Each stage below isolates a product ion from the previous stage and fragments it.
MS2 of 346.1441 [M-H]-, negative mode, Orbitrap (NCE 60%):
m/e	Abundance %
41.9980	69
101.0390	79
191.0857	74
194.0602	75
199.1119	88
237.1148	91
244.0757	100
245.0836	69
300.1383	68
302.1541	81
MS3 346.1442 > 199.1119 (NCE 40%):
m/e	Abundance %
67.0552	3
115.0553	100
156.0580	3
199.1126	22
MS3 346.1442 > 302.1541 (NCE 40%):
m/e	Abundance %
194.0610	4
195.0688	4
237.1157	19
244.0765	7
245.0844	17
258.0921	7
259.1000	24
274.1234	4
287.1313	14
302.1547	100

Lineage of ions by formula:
C22H20NO3- -(CO2)-> C21H20NO-
{"formula": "C22H21NO3", "smiles": "c1(=O)c(CCCC)c(O)[nH]c(-c2ccccc2)c1C(=O)c1ccccc1"}
